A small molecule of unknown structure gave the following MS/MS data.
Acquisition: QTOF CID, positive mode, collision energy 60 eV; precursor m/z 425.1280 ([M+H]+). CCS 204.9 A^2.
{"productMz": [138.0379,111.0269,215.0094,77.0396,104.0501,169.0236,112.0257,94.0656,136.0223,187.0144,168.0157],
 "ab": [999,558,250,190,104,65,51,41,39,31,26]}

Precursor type [M+H]+; M(neutral) = 425.1280 - 1.0073 = 424.1207 Da.
There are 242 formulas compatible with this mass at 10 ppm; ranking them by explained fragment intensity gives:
C15H19F3N4O7 +0.3 ppm, 100%
C13H16N10O7 +0.9 ppm, 100%
C19H22F2N4OS2 +1.0 ppm, 100%
Fragments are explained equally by C19H22F2N4OS2 and C13H16N10O7; identified formula C19H22F2N4OS2 (+1.0 ppm, RDBE 10).
Which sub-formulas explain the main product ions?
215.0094 C8H5F2N2OS+, loss of C11H18N2S
187.0144 C7H5F2N2S+, loss of C12H18N2OS
169.0236 C7H6FN2S+, loss of C12H17FN2OS
94.0656 C6H8N+, loss of C13H15F2N3OS2
Putative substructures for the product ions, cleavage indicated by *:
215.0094 *C(=O)c1cc2c(C(F)F)nn(C)c2s1
187.0144 *c1cc2c(C(F)F)nn(C)c2s1
The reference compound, CCCCN(C(=O)c1cc2c(C(F)F)nn(C)c2s1)C1CCc2ncsc2C1, has the formula C19H22F2N4OS2.
